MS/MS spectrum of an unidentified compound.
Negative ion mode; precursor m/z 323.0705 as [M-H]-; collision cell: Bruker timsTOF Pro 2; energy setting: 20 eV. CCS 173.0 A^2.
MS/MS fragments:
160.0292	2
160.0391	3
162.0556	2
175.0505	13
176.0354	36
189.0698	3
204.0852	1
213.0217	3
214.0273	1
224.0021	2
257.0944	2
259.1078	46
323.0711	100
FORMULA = C14H16N2O5S
SMILES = CN1C(=O)c2ccc(S(=O)(=O)NC3CCCC3O)cc2C1=O
